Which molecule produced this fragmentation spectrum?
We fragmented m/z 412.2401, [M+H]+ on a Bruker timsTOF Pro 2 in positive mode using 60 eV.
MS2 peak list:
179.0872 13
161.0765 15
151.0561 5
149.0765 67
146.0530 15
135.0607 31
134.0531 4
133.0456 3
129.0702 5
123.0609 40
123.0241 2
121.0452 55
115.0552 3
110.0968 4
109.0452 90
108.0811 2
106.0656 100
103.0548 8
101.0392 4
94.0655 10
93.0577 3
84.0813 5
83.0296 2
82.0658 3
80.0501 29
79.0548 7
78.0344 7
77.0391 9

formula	C24H30FN3O2
smiles	CC(c1ccncc1)N1CCC(NC(=O)C2(c3ccc(F)cc3)CCOCC2)CC1
name	4-(4-fluorophenyl)-N-{1-[1-(pyridin-4-yl)ethyl]piperidin-4-yl}oxane-4-carboxamide
